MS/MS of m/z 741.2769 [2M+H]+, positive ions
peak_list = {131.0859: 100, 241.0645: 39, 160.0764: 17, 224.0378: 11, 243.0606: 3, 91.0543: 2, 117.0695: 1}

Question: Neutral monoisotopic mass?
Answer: 370.1351
Question: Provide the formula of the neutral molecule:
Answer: C20H22N2O3S
Question: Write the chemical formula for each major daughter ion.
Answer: 224.0378 C10H10NO3S+, 160.0764 C10H10NO+, 131.0859 C10H11+
Question: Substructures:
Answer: amide, sulfonamide, benzene ring
Question: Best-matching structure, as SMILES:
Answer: Cc1cccc2c1CCC2NC(=O)c1cc2c(c(S(N)(=O)=O)c1)CCC2
Question: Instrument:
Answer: Bruker timsTOF Pro 2
Question: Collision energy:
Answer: 60 eV
Question: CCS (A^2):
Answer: 274.6
